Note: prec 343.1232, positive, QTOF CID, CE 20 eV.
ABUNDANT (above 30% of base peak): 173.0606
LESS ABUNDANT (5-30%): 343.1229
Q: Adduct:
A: [M+H]+
Q: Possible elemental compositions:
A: C14H16F6N2O (-2.2 ppm), C17H18N4O2S (+2.6 ppm), C13H23FO7S (+3.1 ppm), C14H24F2O3S2 (+7.1 ppm); 79 CHNOPSFCl formulas within 10 ppm
Q: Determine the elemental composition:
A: C17H18N4O2S
Q: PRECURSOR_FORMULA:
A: C17H19N4O2S+
Q: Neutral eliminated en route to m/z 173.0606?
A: C6H10N4S
Q: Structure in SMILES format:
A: c12ccc(CC)cc1c(C(=O)N1CCN(c3ncns3)CC1)co2
Q: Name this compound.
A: 1-(5-ethyl-1-benzofuran-3-carbonyl)-4-(1,2,4-thiadiazol-5-yl)piperazine
